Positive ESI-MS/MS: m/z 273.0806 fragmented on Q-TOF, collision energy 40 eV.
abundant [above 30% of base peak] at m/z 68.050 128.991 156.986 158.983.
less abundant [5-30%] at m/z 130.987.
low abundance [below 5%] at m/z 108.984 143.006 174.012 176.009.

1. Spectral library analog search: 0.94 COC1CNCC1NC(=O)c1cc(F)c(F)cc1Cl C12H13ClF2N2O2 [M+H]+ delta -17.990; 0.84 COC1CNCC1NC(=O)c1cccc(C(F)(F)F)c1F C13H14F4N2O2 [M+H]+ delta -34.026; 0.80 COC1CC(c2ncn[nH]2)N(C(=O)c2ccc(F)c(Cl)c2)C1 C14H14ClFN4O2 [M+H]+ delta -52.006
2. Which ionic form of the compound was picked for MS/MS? [M+H]+
3. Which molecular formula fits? C12H14ClFN2O2
4. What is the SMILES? COC1CNCC1NC(=O)c1ccc(Cl)c(F)c1
